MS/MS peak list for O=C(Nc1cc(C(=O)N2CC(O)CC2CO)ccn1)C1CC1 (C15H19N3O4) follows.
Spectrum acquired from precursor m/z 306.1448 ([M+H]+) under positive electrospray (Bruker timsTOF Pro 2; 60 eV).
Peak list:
mz,intensity
93.046,26
94.054,100
121.040,25
123.056,21
139.051,21
174.103,19
192.114,20
238.120,17
CCS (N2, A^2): 177.6
